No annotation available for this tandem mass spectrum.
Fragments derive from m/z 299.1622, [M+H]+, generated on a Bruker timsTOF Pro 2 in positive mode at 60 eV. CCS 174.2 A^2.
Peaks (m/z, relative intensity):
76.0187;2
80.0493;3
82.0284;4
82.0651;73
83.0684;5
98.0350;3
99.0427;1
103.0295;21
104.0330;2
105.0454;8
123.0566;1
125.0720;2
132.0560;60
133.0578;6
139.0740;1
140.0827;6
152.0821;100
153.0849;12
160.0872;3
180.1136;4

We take [M+H]+, so the intact neutral weighs 299.1622 - 1.0073 = 298.1549 Da.
10 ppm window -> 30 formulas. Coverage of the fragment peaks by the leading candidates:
C12H19FN6O2 -1.4 ppm, 95%
C15H18N6O +2.4 ppm, 92%
C13H23N4O2P -3.1 ppm, 93%
C14H22N2O5 +6.9 ppm, 86%
C12H22N6OS -8.9 ppm, 92%
Candidate C15H18N6O preferred (+2.4 ppm, RDBE 10); candidates such as C12H19FN6O2 achieve the same coverage only with more heteroatom kinds.
Annotated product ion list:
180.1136 C9H14N3O+, loss of C6H5N3
160.0872 C9H10N3+, loss of C6H9N3O
152.0821 C7H10N3O+, loss of C8H9N3
140.0827 C6H10N3O+, loss of C9H9N3
132.0560 C7H6N3+, loss of C8H13N3O
105.0454 C6H5N2+, loss of C9H14N4O
103.0295 C6H3N2+, loss of C9H16N4O
Fragments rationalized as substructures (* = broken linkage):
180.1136 *CCCn1nc2n(c1=O)CCCC2
160.0872 *CCCNc1ccc(C#N)cn1
152.0821 *Cn1nc2n(c1=O)CCCC2
140.0827 *n1nc2n(c1=O)CCCC2
Pretty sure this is N#Cc1ccc(NCCCn2nc3n(c2=O)CCCC3)nc1 - formula checks out as C15H18N6O.
